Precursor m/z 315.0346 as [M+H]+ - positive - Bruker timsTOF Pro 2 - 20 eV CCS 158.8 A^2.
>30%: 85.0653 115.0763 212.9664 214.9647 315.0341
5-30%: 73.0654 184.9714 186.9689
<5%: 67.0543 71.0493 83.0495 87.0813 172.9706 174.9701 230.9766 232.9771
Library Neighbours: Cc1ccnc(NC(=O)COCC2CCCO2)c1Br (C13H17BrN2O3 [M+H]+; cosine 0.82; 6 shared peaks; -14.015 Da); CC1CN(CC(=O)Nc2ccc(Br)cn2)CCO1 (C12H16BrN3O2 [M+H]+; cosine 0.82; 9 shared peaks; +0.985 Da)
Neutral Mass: 314.0266
Formula: C12H15BrN2O3
Precursor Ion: C12H16BrN2O3+
Smiles: O=C(COCC1CCCO1)Nc1ccc(Br)cn1
Name: N-(5-bromopyridin-2-yl)-2-[(oxolan-2-yl)methoxy]acetamide
